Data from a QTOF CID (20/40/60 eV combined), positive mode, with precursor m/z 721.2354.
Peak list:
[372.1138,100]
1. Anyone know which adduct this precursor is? [2M+Na]+
2. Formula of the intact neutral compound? C17H17F2N3O3
